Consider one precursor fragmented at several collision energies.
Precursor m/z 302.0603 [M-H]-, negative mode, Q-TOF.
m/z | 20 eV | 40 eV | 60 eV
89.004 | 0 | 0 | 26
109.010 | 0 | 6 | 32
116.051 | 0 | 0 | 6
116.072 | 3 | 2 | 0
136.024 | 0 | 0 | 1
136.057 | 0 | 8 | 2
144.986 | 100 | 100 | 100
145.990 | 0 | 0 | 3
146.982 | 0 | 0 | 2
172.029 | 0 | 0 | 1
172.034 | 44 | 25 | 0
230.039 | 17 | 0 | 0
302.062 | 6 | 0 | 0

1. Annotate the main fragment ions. 230.039 C10H10ClFNO2-; 172.034 C8H8ClFN-; 144.986 C6H3ClFO-; 109.010 C6H2FO-; 89.004 C6HO-
2. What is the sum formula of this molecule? C13H15ClFNO4
3. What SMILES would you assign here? CCN(CCC(=O)O)C(=O)COc1ccc(F)c(Cl)c1
